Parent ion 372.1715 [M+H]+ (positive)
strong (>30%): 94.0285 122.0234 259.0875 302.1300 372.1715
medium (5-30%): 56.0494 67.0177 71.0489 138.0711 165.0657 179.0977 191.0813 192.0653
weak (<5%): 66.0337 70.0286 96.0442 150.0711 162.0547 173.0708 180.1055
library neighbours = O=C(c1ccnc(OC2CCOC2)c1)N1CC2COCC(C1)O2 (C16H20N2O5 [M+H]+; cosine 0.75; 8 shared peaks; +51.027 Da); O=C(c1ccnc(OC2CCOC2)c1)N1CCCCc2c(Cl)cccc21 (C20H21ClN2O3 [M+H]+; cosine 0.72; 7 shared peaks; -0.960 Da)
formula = C20H22FN3O3
smiles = O=C(c1ccnc(OC2CCOC2)c1)N1CCN(c2ccc(F)cc2)CC1
instrument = Orbitrap ID-X, MSn scans merged into one pseudo-MS2
collision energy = merged NCE 20/30/40/45/60
